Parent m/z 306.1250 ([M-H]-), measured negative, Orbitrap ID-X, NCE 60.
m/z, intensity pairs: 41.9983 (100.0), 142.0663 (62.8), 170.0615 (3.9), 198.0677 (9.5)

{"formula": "C18H17N3O2", "smiles": "Cc1cc(NNC(=O)OCc2ccccc2)c2ccccc2n1", "name": "benzyl 2-(2-methyl-4-quinolinyl)hydrazinecarboxylate"}
